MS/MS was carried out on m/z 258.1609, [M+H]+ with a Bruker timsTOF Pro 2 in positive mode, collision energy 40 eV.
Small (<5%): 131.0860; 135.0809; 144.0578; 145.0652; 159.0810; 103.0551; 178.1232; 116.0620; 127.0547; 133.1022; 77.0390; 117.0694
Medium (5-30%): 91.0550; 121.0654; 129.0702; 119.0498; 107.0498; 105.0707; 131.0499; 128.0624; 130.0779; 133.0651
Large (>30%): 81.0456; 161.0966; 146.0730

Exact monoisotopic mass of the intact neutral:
257.1528
Provide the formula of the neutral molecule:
C15H19N3O
Formula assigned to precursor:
C15H20N3O+
Molecular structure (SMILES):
C1(c2cccc(OC)c2)CCCN1Cc1c[nH]cn1
